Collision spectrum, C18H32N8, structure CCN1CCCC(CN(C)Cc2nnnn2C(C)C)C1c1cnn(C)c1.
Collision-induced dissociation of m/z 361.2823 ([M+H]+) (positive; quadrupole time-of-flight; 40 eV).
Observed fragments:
97.077   1.00
168.125   0.52
95.061   0.37
135.093   0.28
206.166   0.23
192.149   0.16
99.067   0.09
178.134   0.06
124.113   0.06
149.109   0.04
72.080   0.04
108.081   0.03
161.108   0.03
98.097   0.03
110.097   0.02
